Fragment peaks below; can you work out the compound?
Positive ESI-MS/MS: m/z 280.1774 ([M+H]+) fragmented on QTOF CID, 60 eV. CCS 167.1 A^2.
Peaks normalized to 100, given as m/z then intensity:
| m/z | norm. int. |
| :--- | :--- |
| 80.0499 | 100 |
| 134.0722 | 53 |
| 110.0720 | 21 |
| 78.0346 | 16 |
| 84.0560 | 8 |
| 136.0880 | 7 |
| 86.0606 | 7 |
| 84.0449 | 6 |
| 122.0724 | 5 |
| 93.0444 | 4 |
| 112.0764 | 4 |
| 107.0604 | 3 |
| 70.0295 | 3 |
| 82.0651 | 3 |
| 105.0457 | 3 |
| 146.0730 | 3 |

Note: [M+H]+ assumed; M = 280.1774 - 1.0073 = 279.1701 Da.
Within 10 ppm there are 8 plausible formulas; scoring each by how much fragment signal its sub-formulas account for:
C10H22FN5O3 -1.9 ppm, 56%
C13H21N5O2 +2.1 ppm, 100%
C11H26N3O3P -3.8 ppm, 41%
C8H22ClN9 +5.2 ppm, 17%
Record: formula C13H21N5O2; mass accuracy +2.1 ppm; RDBE 6; chosen by fragment support.
Annotated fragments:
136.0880 C7H10N3+, loss of C6H12N2O2
134.0722 C7H8N3+, loss of C6H14N2O2
110.0720 C5H8N3+, loss of C8H14N2O2
86.0606 C4H8NO+, loss of C9H14N4O
84.0560 C3H6N3+, loss of C10H16N2O2
80.0499 C5H6N+, loss of C8H16N4O2
78.0346 C5H4N+, loss of C8H18N4O2
Possible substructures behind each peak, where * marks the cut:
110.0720 *CC(*)c1nc(C)n[nH]1
86.0606 *C(=O)NC1CC1
84.0560 *c1nc(C)n[nH]1
The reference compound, c1(C)n[nH]c(C2CC(OC)CN2CC(=O)NC2CC2)n1, has the formula C13H21N5O2.
Positional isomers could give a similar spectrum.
